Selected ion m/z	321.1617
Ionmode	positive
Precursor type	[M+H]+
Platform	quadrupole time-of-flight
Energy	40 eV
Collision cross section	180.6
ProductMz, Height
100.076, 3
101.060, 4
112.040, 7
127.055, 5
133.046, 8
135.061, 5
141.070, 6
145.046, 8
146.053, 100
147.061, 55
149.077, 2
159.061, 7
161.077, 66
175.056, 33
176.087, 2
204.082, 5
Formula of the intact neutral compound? C17H21FN2O3. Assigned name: methyl 4-{[4-(4-fluorophenyl)-1,2,3,6-tetrahydropyridine-1-carbonyl]amino}butanoate. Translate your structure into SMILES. COC(=O)CCCNC(=O)N1CC=C(c2ccc(F)cc2)CC1.
